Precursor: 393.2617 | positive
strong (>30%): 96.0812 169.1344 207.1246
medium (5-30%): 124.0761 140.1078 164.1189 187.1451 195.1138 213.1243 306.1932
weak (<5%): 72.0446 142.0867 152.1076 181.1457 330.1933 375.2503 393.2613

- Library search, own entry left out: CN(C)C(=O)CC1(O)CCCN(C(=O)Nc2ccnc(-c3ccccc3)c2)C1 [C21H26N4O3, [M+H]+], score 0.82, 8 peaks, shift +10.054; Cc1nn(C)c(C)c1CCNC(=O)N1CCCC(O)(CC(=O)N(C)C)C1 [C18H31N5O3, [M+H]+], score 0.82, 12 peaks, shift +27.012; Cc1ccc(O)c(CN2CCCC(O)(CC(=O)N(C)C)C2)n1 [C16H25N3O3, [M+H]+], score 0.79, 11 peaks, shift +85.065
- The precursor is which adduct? [M+H]+
- What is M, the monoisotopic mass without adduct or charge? 392.2536
- MolecularFormula: C19H32N6O3
- Please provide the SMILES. C(C)(C)c1nnc2n1CC(NC(=O)N1CCCC(O)(CC(=O)N(C)C)C1)CC2
- MS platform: Bruker timsTOF Pro 2
- CE: 40 eV
- Collision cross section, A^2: 192.1
